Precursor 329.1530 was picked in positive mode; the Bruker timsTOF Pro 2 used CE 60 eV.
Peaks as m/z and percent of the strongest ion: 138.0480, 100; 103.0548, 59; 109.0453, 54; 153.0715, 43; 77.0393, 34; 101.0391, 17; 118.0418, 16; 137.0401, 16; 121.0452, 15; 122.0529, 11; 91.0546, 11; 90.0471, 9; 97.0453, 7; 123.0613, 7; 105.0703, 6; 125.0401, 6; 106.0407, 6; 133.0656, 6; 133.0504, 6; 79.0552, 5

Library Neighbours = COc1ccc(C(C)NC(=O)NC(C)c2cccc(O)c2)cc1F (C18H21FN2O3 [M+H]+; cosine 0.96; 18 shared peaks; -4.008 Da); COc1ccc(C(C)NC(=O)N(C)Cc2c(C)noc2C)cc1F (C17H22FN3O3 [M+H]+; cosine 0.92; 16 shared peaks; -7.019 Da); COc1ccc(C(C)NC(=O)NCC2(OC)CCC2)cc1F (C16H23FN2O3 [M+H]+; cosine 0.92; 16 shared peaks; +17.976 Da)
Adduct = [M+H]+
Neutral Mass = 328.1448
Candidate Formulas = C16H17FN6O (+2.9 ppm), C11H17F5N6 (+6.8 ppm), C11H26ClN4O3P (+8.0 ppm), C14H27Cl2FN2O (-8.3 ppm), C11H20N8O2S (+8.3 ppm); 49 CHNOPSFCl formulas within 10 ppm
Formula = C16H17FN6O
Smiles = COc1ccc(C(C)Nc2ncnc(-n3cccn3)c2N)cc1F
